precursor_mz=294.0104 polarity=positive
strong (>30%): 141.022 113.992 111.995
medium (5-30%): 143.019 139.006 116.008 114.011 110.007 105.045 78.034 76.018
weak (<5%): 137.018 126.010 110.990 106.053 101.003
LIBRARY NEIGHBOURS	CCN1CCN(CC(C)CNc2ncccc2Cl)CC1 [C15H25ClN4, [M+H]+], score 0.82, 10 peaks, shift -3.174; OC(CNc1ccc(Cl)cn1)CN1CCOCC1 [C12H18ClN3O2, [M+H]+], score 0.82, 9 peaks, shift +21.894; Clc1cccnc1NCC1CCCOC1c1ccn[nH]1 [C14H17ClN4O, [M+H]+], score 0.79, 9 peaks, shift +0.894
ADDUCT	[M+H]+
CANDIDATE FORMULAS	C7H5F2N5O4S (+0.3 ppm), C12H8ClN3O2S (+1.9 ppm), C10H7N5O2S2 (-3.4 ppm), C14H9Cl2NO2 (+7.1 ppm), C9H12ClN3O2S2 (-9.6 ppm); 56 CHNOPSFCl formulas within 10 ppm
FORMULA	C12H8ClN3O2S
FRAGMENTS	114.011 C5H5ClN+; 111.995 C5H3ClN+; 78.034 C5H4N+
SMILES	O=c1oc(-c2cccs2)nn1Cc1ccc(Cl)cn1
INSTRUMENT	Bruker timsTOF Pro 2
COLLISION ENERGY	40 eV
CCS	162.4
